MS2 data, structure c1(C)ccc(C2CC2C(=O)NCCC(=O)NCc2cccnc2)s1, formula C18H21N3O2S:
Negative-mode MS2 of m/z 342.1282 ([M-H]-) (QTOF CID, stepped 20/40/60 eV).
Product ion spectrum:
342.129:100[C18H20N3O2S-] 161.072:54[C9H9N2O-] 180.049:35[C9H10NOS-] 106.066:30 149.072:23[C8H9N2O-] 78.035:16[C5H4N-] 178.098:7[C9H12N3O-] 137.043:6[C8H9S-] 204.079:6[C10H10N3O2-]
CCS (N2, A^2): 188.6
